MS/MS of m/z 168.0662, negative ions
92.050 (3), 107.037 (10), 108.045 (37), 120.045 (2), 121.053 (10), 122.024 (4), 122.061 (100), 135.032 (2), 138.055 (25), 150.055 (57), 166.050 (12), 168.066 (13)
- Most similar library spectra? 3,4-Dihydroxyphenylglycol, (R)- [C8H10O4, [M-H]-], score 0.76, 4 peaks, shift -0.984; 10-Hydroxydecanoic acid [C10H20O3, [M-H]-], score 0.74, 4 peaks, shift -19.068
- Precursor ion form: [M-H]-
- Mass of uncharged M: 169.0739
- Write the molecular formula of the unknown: C8H11NO3
- How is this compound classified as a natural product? Alkaloids > Nicotinic acid alkaloids
- Name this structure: pyridoxine
- Proposed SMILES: Cc1ncc(CO)c(CO)c1O
- MS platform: Orbitrap ID-X, MSn scans merged into one pseudo-MS2
- Energy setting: merged NCE 20/30/40/60
